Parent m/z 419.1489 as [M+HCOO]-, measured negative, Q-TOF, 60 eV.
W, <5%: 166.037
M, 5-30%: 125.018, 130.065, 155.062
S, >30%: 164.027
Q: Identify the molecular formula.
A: C19H23ClN4O2
Q: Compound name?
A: 8-chloro-N-[2-(1-methyl-1H-pyrazol-5-yl)oxan-4-yl]-1,2,3,4-tetrahydroisoquinoline-2-carboxamide
Q: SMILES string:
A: Cn1nccc1C1CC(NC(=O)N2CCc3cccc(Cl)c3C2)CCO1
